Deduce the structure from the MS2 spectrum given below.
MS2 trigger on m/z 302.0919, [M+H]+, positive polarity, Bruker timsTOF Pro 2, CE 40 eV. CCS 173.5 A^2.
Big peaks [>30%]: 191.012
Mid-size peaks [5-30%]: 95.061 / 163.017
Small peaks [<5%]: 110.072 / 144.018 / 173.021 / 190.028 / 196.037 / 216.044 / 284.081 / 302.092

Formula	C13H11F4N3O
Groups	amide, benzene ring, pyrazole, trifluoromethyl, aryl fluoride
Smiles	Cc1n[nH]c(C)c1NC(=O)c1ccc(F)c(C(F)(F)F)c1
